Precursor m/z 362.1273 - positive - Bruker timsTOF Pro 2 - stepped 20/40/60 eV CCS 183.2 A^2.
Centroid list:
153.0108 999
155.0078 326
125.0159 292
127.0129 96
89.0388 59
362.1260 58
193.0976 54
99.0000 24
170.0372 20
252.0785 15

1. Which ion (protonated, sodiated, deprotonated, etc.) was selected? [M+H]+
2. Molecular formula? C18H20ClN3O3
3. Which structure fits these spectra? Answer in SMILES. N(C(=O)c1cccc(C)c1Cl)C1(c2nc(C3CC3)no2)CCOCC1
4. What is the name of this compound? 2-chloro-N-[4-(3-cyclopropyl-1,2,4-oxadiazol-5-yl)oxan-4-yl]-3-methylbenzamide
